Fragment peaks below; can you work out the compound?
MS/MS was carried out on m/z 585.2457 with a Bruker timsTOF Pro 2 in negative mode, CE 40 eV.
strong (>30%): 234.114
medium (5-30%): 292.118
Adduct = [2M-H]-
Formula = C15H19NO5
Smiles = c1(OCC(=O)O)c(C)cc(C(=O)N2CCOCC2)cc1C
